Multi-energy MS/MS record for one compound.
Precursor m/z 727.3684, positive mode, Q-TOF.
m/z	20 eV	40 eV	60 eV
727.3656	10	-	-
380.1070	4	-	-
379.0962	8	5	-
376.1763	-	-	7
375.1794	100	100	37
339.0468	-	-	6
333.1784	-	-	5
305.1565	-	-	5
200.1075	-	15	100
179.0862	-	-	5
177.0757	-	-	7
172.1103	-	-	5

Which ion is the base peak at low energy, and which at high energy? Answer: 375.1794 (C20H24N4NaO2+) and 200.1075 (C13H14NO+), respectively.
1. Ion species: [2M+Na]+
2. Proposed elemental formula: C20H24N4O2
3. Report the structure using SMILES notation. CC(C)Cn1ccc2c(C(=O)N3CCCCC3c3ncon3)cccc21
